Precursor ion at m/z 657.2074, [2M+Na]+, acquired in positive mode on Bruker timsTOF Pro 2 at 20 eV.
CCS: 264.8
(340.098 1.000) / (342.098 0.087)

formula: C17H19NO3S
